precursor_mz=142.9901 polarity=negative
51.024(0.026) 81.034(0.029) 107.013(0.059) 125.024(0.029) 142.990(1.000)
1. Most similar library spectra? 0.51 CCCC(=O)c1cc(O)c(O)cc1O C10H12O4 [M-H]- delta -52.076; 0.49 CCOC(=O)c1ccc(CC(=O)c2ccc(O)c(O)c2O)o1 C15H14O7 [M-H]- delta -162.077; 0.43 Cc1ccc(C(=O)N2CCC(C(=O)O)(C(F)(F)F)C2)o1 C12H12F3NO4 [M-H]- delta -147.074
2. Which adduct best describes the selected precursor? [M-H]-
3. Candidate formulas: C5H5O3P (-1.8 ppm), C4HFN2O3 (+1.8 ppm), C6H5ClO2 (-3.0 ppm)
4. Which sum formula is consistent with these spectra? C6H5ClO2
5. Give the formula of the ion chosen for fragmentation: C6H4ClO2-
6. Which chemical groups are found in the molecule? phenol; benzene ring; aryl chloride
7. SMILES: Oc1ccc(Cl)cc1O
8. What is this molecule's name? 4-Chlorocatechol
9. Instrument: Orbitrap ID-X
10. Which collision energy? merged NCE 20/30/60
